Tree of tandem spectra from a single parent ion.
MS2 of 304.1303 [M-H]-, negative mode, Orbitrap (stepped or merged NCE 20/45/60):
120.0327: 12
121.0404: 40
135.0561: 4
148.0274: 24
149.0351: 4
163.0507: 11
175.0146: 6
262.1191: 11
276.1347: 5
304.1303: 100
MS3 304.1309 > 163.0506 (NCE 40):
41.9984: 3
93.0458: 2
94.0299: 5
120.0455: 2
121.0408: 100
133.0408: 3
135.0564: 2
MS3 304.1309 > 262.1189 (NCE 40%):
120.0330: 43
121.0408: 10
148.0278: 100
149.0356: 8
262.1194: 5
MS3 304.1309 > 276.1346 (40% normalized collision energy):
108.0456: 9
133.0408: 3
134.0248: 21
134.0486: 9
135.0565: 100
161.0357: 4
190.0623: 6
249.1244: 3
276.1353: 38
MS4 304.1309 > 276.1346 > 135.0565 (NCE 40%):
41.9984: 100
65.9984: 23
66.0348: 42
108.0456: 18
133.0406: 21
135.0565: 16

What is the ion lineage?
C15H18N3O4- -(C7H11NO2)-> C8H7N2O2-
C15H18N3O4- -(C2H2O)-> C13H16N3O3-
C15H18N3O4- -(CO)-> C14H18N3O3- -(C7H11NO2)-> C7H7N2O-
1. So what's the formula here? C15H19N3O4
2. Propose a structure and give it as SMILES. NC(C(=O)Nc1ccc2c(c1)OCC(=O)N2)C1CCOCC1
